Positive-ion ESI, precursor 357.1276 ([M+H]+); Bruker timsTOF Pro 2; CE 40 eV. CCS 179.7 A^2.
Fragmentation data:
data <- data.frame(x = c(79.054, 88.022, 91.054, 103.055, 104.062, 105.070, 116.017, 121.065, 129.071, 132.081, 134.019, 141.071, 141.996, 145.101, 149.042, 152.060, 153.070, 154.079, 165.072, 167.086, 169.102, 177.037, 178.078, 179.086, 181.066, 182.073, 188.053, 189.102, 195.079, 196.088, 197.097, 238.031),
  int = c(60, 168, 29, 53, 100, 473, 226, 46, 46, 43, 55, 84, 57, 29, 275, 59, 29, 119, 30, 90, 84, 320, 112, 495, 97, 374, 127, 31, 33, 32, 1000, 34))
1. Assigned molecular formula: C19H20N2O3S
2. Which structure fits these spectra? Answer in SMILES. O=C(CN1CSCC1=O)NCc1cccc(COc2ccccc2)c1
